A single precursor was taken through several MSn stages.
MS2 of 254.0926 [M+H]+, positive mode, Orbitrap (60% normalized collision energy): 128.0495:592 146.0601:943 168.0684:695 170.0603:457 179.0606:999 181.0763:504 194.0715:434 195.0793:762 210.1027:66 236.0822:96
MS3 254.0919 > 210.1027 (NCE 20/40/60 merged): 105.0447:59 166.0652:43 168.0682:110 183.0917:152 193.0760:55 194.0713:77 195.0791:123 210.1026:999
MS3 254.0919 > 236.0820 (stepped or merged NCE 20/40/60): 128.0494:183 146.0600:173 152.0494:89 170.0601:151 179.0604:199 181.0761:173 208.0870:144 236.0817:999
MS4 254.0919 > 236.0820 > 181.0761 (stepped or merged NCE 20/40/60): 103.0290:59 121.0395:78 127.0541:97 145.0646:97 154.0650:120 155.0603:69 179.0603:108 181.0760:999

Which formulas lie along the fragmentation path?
C14H12N3O2+ -(CO2)-> C13H12N3+
C14H12N3O2+ -(H2O)-> C14H10N3O+ -(C2HNO)-> C12H9N2+
FORMULA	C14H11N3O2
SMILES	Cn1nc(C(=O)O)c2c(-c3ccccc3)ccnc21
